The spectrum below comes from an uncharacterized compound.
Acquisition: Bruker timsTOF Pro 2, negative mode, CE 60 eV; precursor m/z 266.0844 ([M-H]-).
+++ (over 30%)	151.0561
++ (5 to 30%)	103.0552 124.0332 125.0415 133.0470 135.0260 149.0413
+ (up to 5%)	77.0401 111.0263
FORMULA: C13H14FNO4
SMILES: O=C(O)CCNC(=O)C1COc2ccc(F)cc2C1
